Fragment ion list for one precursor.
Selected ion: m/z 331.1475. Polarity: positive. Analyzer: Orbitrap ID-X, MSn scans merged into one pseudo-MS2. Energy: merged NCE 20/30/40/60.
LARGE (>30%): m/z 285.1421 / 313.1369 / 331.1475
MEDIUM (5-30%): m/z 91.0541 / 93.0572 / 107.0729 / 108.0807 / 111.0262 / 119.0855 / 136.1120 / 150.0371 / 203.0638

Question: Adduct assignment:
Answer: [M+H]+
Question: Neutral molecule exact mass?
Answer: 330.1402
Question: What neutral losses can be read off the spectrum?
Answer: H2O (water) to 313.1369, CH2O2 (formic acid (or H2O + CO)) to 285.1421
Question: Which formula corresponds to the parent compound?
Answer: C18H22N2O2S
Question: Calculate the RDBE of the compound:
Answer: 9
Question: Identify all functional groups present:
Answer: lactone; aniline nitrogen; benzene ring; thiazole
Question: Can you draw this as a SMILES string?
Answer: C1(CCC)CC(C)(c2csc(Nc3ccc(C)cc3)n2)OC1=O
